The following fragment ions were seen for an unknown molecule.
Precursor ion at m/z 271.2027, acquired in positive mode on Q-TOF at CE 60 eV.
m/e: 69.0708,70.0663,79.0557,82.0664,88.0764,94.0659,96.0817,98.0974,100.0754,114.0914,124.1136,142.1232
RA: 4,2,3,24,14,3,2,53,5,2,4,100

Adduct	[M+H]+
Formula	C14H26N2O3
Smiles	CC1CC(N(C)CC2CCN(CCO)CC2)C(=O)O1
Name	3-({[1-(2-hydroxyethyl)piperidin-4-yl]methyl}(methyl)amino)-5-methyloxolan-2-one
